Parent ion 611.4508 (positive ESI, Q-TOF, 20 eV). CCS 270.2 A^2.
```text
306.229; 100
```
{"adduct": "[2M+H]+", "neutral_mass": "305.2216", "formula": "C16H27N5O", "precursor_ion": "C32H55N10O2+"}
